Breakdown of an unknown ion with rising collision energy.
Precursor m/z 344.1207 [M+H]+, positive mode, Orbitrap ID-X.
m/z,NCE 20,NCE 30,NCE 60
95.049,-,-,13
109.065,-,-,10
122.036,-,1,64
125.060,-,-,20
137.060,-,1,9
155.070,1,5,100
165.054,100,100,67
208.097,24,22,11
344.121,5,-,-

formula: C15H16F3N3O3
smiles: COc1cc(OC)cc(C(=O)NCCn2ccc(C(F)(F)F)n2)c1
